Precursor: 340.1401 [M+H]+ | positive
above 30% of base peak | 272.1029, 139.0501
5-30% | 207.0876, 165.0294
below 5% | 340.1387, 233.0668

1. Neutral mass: 339.1331
2. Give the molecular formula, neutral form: C17H17N5O3
3. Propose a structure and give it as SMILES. Cc1ccc(NC(=O)NNC(=O)c2ccc(Cn3cccn3)o2)cc1
4. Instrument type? Orbitrap ID-X
5. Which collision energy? NCE 15%
